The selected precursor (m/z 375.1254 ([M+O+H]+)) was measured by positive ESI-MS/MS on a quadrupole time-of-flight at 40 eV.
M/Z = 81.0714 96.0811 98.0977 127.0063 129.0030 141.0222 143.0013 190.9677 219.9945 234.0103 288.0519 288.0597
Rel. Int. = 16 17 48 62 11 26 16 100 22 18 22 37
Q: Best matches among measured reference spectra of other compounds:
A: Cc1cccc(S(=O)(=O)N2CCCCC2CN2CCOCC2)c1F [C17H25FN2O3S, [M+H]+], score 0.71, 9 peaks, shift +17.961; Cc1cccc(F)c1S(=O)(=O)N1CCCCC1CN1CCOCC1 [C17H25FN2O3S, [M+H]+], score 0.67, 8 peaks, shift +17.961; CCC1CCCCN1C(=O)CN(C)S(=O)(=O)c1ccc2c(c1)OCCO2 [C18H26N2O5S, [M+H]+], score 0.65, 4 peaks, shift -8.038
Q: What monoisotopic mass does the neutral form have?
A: 358.1230
Q: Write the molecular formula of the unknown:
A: C15H23ClN4O2S
Q: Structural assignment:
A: Nc1ncc(Cl)cc1S(=O)(=O)N1CCCCC(N2CCCC2)C1
